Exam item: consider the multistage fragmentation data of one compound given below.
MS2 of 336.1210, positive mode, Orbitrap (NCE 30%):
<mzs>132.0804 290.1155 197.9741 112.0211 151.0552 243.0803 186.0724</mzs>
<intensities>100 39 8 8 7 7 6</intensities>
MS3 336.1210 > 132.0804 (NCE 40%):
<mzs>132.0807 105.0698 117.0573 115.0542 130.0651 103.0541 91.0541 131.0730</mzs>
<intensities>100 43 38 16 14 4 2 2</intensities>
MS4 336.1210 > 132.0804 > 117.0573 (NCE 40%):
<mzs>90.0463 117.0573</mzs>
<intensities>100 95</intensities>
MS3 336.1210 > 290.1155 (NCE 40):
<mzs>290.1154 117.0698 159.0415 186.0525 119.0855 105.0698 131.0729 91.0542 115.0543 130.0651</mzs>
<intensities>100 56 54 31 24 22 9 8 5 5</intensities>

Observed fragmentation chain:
C18H17F3NO2+ -(C9H7F3O2)-> C9H10N+ -(CH3)-> C8H7N+
C18H17F3NO2+ -(CH2O2)-> C17H15F3N+
In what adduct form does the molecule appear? [M+H]+. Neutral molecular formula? C18H16F3NO2. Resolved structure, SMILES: O=C(C(O)c1cccc(C(F)(F)F)c1)N1CCc2ccccc2C1.
